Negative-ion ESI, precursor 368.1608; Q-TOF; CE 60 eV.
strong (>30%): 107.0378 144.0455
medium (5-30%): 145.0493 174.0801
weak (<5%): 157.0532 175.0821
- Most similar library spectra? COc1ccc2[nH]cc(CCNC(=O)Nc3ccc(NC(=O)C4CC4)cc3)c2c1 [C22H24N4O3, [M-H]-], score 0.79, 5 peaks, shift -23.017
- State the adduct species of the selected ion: [M-H]-
- What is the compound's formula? C20H23N3O4
- Identify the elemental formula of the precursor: C20H22N3O4-
- Resolved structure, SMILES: COCOc1ccc(NC(=O)NCCc2c[nH]c3ccc(OC)cc23)cc1
- Proposed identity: 3-[2-(5-methoxy-1H-indol-3-yl)ethyl]-1-[4-(methoxymethoxy)phenyl]urea
